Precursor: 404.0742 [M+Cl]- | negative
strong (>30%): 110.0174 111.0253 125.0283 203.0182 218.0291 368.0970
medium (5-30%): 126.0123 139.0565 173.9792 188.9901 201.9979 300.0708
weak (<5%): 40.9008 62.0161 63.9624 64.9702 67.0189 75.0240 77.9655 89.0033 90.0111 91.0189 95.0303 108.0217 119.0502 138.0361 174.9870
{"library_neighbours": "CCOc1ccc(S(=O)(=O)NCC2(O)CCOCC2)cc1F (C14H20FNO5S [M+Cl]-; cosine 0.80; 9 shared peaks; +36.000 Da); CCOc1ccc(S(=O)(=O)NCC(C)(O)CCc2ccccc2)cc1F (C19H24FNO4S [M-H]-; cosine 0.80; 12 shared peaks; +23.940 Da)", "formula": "C17H20FNO5S", "precursor_ion": "C17H20ClFNO5S-", "fragments": "368.0970 C17H19FNO5S-, 218.0291 C8H9FNO3S-, 203.0182 C8H8FO3S-", "smiles": "CCOc1ccc(S(=O)(=O)NCC(O)(c2ccco2)C2CC2)cc1F", "instrument": "Orbitrap ID-X, MSn scans merged into one pseudo-MS2", "collision_energy": "stepped or merged NCE 15/20/40/60"}
